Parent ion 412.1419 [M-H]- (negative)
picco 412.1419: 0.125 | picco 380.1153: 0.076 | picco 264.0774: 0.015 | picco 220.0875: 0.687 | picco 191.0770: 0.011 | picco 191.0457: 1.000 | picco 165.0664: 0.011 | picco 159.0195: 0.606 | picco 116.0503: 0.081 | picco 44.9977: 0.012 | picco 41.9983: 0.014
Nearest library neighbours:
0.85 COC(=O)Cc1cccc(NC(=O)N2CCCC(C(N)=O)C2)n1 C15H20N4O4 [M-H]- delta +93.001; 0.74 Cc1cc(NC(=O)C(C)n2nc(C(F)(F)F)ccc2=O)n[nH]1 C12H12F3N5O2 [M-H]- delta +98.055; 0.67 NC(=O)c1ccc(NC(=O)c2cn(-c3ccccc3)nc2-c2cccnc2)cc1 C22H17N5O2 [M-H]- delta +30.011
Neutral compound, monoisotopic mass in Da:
413.1488
Which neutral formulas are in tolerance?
C15H21ClFN9O2 (+0.2 ppm), C23H19N5O3 (+0.9 ppm), C10H24ClF4N9S (-2.0 ppm), C12H22ClF2N9O3 (-2.5 ppm), C9H21F5N9O2P (+3.8 ppm); 70 CHNOPSFCl formulas within 5 ppm
Give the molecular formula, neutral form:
C23H19N5O3
Which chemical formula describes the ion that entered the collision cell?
C23H18N5O3-
Connectivity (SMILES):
COC(=O)Nc1ccc(NC(=O)c2cn(-c3ccccc3)nc2-c2cccnc2)cc1
Which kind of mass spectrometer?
Orbitrap ID-X
Energy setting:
NCE 30
